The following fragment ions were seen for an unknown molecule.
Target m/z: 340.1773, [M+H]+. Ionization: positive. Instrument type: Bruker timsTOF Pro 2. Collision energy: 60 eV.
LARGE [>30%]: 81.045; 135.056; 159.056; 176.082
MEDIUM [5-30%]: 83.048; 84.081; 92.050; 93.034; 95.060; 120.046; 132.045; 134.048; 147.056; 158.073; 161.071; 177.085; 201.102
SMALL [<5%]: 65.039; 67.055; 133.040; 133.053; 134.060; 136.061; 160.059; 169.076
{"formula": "C18H21N5O2", "smiles": "CC1CC(NC(=O)CCc2cn[nH]c2)CN1c1nc2ccccc2o1"}
